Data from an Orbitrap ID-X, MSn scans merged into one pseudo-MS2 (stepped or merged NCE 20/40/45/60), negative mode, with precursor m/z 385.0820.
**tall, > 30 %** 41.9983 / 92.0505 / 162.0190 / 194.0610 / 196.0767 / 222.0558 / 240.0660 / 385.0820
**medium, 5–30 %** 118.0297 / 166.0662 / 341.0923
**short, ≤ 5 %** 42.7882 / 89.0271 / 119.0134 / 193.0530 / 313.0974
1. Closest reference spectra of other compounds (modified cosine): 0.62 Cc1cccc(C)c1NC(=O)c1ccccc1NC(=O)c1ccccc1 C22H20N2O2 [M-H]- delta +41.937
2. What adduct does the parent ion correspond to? [M-H]-
3. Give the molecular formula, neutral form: C22H14N2O5
4. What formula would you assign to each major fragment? 240.0660 C14H10NO3-; 196.0767 C13H10NO-; 92.0505 C6H6N-
5. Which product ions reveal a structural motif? 41.9983 = cyanate
6. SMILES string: OC(=O)c1cccc(NC(=O)c2ccc3c(c2)C(=O)N(c2ccccc2)C3=O)c1
